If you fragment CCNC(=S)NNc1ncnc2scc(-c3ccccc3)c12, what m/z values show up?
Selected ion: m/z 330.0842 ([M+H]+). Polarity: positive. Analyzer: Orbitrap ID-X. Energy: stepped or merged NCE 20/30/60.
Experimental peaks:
211.032 27 C12H7N2S+
225.036 131 C12H7N3S+
226.043 999 C12H8N3S+
227.027 81
227.051 155 C12H9N3S+
228.059 55 C12H10N3S+
243.070 264 C12H11N4S+
285.027 684 C13H9N4S2+
313.058 37 C15H13N4S2+
330.084 126 C15H16N5S2+
